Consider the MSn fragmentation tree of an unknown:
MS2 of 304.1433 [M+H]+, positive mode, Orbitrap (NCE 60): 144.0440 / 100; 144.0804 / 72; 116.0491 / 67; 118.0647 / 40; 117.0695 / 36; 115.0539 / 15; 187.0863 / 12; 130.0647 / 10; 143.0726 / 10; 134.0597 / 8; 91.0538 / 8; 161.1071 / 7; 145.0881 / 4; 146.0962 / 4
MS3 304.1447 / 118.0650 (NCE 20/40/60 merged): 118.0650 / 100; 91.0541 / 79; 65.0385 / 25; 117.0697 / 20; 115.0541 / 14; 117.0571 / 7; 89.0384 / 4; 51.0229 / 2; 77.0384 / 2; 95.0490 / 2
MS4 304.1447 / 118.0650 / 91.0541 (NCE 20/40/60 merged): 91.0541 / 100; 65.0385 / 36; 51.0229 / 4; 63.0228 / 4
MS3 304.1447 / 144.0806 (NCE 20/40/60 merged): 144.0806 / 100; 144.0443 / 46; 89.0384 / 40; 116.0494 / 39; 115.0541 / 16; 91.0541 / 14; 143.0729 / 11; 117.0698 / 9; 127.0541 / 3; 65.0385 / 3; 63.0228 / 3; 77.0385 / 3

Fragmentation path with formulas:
C19H18N3O+, minus C11H10N2O gives C8H8N+, minus CHN gives C7H7+
C19H18N3O+, minus C9H8N2O gives C10H10N+
- What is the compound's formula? C19H17N3O
- Structure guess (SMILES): O=C(NN=C1CCCc2ccccc21)c1c[nH]c2ccccc12
